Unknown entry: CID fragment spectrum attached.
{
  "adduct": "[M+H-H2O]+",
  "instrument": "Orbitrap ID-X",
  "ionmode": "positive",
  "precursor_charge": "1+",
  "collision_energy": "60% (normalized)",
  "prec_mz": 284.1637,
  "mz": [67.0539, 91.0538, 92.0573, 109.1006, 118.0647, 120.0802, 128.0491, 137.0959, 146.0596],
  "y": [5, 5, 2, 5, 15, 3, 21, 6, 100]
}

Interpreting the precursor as [M+H-H2O]+ gives M = 284.1637 + 17.0033, i.e. 301.1670 Da.
Neutral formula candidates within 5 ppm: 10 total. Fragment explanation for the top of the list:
C13H24ClN5O +0.2 ppm, 82%
C12H24N5O2P +0.8 ppm, 86%
C11H20FN7O2 +2.4 ppm, 86%
C18H23NO3 -2.7 ppm, 99%
Top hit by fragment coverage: C18H23NO3 [-2.7 ppm, RDBE 8]
Breaking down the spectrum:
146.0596 C9H8NO+, loss of C9H14O
137.0959 C9H13O+, loss of C9H9NO
128.0491 C9H6N+, loss of C9H16O2
118.0647 C8H8N+, loss of C10H14O2
109.1006 C8H13+, loss of C10H9NO2
91.0538 C7H7+, loss of C11H15NO2; benzyl/tropylium
67.0539 C5H7+, loss of C13H15NO2
Portions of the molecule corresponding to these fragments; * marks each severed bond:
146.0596 *C(=O)N1CCc2ccccc21
118.0647 *N1CCc2ccccc21
109.1006 *C1CCC(*)(C)C1(C)C
91.0538 *Cc1ccccc1*
The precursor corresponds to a C18H23NO3 species with structure CC1(C(=O)O)CCC(C(=O)N2CCc3ccccc32)C1(C)C.
Compound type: Organoheterocyclic compounds > Indoles and derivatives
